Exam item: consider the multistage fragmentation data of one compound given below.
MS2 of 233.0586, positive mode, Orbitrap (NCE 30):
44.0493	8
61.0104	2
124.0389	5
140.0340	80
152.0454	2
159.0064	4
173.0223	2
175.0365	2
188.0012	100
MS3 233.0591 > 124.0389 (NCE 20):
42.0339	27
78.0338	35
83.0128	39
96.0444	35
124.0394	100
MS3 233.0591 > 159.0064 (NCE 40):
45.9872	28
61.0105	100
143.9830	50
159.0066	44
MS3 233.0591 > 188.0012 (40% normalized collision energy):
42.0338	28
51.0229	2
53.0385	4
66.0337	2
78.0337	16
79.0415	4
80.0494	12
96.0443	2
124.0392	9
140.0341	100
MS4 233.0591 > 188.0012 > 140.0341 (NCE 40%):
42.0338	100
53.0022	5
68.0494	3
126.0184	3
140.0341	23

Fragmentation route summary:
C8H13N2O4S+ -(C2H7NO2S)-> C6H6NO2+
C8H13N2O4S+ -(C2H7N)-> C6H6NO4S+ -(OS)-> C6H6NO3+
{"adduct": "[M+H]+", "formula": "C8H12N2O4S", "smiles": "CN(C)S(=O)(=O)c1cc(C(=O)O)n(C)c1"}
